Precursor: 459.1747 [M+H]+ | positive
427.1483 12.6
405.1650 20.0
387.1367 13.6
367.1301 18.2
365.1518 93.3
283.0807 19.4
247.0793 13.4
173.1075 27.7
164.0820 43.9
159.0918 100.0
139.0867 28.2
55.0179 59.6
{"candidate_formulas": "C22H21F3N6O2 (-0.8 ppm), C24H30ClF3OS (+3.5 ppm), C13H28F5N6O2PS (+4.8 ppm); 135 CHNOPSFCl formulas within 5 ppm", "formula": "C22H21F3N6O2", "fragments": "365.1518 C19H18FN6O+; 159.0918 C10H11N2+; 55.0179 C3H3O+", "smiles": "C=CC(=O)Nc1cc(C)ccc1Nc1nc(Nc2cc(OC)ncc2C)ncc1C(F)(F)F", "instrument": "Orbitrap ID-X", "collision_energy": "NCE 45%"}
